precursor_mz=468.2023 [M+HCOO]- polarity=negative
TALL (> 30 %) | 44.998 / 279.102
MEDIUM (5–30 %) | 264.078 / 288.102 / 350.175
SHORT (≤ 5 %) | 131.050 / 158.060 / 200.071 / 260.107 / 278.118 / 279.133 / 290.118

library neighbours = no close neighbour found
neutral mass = 423.2046
formula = C25H29NO5
precursor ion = C26H30NO7-
fragments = 350.175 C22H24NO3-; 288.102 C19H14NO2-; 279.102 C18H15O3-
smiles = COCCCNC(=O)C(C)Oc1cc(C)cc2oc(=O)c(Cc3ccccc3)c(C)c12
instrument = Orbitrap ID-X
collision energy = 60% (normalized)
